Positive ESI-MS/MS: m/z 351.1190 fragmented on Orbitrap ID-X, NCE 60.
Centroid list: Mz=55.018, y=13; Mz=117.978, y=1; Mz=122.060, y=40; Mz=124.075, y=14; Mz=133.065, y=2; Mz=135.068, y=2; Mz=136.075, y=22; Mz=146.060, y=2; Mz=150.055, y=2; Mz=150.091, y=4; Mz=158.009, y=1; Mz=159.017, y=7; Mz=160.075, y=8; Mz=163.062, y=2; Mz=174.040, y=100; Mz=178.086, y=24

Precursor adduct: [M+H]+. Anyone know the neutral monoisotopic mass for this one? 350.1123. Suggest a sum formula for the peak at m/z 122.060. C7H8NO+. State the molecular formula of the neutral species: C17H22N2O2S2. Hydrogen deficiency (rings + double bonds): 8. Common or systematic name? 3-[(4-tert-butyl-1,3-thiazol-2-yl)sulfanyl]-N-(4-methoxyphenyl)propanamide. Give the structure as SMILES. COc1ccc(NC(=O)CCSc2nc(C(C)(C)C)cs2)cc1.
